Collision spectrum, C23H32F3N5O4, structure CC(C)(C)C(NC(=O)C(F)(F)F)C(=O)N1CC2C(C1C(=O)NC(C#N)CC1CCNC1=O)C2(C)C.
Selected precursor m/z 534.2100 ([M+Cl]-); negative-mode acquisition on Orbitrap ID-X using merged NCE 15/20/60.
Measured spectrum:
**tall [> 30 %]** 192.0894,249.1597 [C14H21N2O2-],498.2316 [C23H31F3N5O4-]
**medium [5–30 %]** 68.9952 [CF3-],153.1025,155.0818,207.0764,471.2208 [C22H30F3N4O4-]
